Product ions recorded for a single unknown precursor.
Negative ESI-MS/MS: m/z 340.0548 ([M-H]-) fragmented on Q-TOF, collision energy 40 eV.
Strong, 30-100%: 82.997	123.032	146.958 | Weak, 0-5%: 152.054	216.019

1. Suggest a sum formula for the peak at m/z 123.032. C4H3N4O-
2. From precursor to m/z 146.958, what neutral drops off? C8H11N5O
3. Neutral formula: C12H15N5O3S2
4. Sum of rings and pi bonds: 8
5. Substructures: amide, sulfonamide, pyrrolidine, thiophene
6. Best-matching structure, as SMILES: O=C(NCc1c[nH]nn1)c1sccc1S(=O)(=O)N1CCCC1
7. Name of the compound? 3-(pyrrolidine-1-sulfonyl)-N-[(1H-1,2,3-triazol-4-yl)methyl]thiophene-2-carboxamide
